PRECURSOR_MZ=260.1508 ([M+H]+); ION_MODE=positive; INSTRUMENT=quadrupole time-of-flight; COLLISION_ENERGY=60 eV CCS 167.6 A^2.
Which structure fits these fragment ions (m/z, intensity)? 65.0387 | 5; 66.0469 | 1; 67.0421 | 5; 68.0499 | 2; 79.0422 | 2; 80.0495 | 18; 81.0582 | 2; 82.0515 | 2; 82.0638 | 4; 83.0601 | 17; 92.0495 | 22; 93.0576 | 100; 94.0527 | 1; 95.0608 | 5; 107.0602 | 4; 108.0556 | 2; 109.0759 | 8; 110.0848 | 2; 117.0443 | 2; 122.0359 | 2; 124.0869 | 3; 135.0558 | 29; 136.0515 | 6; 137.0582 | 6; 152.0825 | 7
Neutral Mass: 259.1433
Formula: C13H17N5O
Precursor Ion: C13H18N5O+
Fragments: 152.0825 C7H10N3O+, 137.0582 C6H7N3O+, 136.0515 C6H6N3O+, 135.0558 C7H7N2O+, 109.0759 C6H9N2+, 93.0576 C6H7N+, 92.0495 C6H6N+, 80.0495 C5H6N+
Groups: urea; pyridine; pyrazole
Smiles: Cc1nn(C)c(C)c1NC(=O)NCc1cccnc1
